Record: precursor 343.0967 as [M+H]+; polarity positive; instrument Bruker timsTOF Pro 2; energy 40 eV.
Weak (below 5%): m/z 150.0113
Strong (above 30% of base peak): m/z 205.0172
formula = C17H15ClN4O2
fragments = 205.0172 C10H6ClN2O+
smiles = COc1ncc(C)cc1NC(=O)c1cnn(-c2cccc(Cl)c2)c1
